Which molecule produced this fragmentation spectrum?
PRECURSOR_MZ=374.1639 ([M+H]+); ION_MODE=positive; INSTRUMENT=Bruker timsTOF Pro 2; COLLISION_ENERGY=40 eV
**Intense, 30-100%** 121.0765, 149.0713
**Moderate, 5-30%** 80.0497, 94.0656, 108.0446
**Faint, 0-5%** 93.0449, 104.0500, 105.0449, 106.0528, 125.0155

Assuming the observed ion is [M+H]+, M is 374.1639 - 1.0073 = 373.1566 Da.
Searched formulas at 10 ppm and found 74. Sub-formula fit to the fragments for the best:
C13H24ClN9S +0.6 ppm, 100%
C15H21F2N5O4 +1.2 ppm, 100%
C18H23N5O2S -1.7 ppm, 100%
C20H24ClN3O2 +2.5 ppm, 100%
C15H25Cl2N7 +4.8 ppm, 100%
C20H24ClN3O2 or C15H25Cl2N7? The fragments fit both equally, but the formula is C20H24ClN3O2 (+2.5 ppm, RDBE 10).
Main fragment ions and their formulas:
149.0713 C8H9N2O+, loss of C12H16ClNO
121.0765 C7H9N2+, loss of C13H16ClNO2
94.0656 C6H8N+, loss of C14H17ClN2O2
93.0449 C5H5N2+, loss of C15H20ClNO2
Likely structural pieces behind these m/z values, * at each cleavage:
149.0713 *C(=O)c1cn(C)nc1C1CC1
121.0765 *c1cn(C)nc1C1CC1
Record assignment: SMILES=Cn1cc(C(=O)NCC2(c3cccc(Cl)c3)CCOCC2)c(C2CC2)n1; formula=C20H24ClN3O2
